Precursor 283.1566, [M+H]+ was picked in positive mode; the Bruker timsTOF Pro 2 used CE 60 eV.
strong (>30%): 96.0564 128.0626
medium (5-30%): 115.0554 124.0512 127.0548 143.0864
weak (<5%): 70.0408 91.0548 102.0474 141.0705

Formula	C16H18N4O
Smiles	O=C(CCc1nnc[nH]1)N1CC2CCC1c1ccccc12
